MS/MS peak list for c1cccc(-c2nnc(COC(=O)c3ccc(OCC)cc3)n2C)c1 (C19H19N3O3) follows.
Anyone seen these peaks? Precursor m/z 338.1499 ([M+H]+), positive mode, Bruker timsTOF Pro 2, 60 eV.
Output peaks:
**Dominant [over 30%]** 118.066, 172.088, 121.029
**Intermediate [5 to 30%]** 77.039, 93.034, 188.082, 104.050, 103.055
**Minor [up to 5%]** 91.055, 160.087, 149.060, 65.039, 190.097
